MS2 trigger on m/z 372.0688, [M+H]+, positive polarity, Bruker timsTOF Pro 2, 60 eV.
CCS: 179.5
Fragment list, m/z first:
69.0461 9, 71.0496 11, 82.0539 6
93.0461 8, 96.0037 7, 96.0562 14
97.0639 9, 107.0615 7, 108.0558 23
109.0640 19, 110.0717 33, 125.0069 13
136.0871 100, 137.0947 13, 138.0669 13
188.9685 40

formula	C14H17N3O5S2
groups	carboxylic acid; aniline nitrogen; sulfonamide; thiophene; pyrazole
smiles	Cc1sc(C(=O)O)cc1S(=O)(=O)Nc1cnn(C2CCOC2)c1C
